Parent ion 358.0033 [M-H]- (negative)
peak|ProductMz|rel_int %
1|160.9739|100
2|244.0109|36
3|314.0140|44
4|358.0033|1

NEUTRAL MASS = 359.0109
FORMULA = C11H12F3NO5S2
NEUTRAL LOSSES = CO2 (carbon dioxide) to 314.0140
GROUPS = carboxylic acid; alcohol; sulfonamide; pyrrolidine; thiophene; trifluoromethyl
SMILES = Cc1csc(C(=O)O)c1S(=O)(=O)N1CCC(O)(C(F)(F)F)C1
INSTRUMENT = Orbitrap ID-X
COLLISION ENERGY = NCE 15%
